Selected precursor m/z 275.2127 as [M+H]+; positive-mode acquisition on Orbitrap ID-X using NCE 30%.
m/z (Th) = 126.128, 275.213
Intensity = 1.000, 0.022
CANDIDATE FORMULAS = C14H27FN2O2 (-0.8 ppm), C15H31O2P (-2.7 ppm), C17H26N2O (+3.3 ppm), C16H31ClO (-3.4 ppm)
FORMULA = C17H26N2O
FRAGMENTS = 126.128 C8H16N+
RDBE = 6
CLASS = Organic acids and derivatives > Carboxylic acids and derivatives > Amino acids, peptides, and analogues
SMILES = CCCN1CCCCC1C(=O)Nc1c(C)cccc1C
NAME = Ropivacaine
